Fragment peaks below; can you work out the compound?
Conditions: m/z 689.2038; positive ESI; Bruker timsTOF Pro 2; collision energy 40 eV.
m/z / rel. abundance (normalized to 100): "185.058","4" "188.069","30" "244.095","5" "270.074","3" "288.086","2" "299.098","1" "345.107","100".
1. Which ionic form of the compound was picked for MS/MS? [2M+H]+
2. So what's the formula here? C15H15F3N2O4
3. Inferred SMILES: CN1C(=O)CC(C(=O)NCC(=O)O)C1c1ccc(C(F)(F)F)cc1
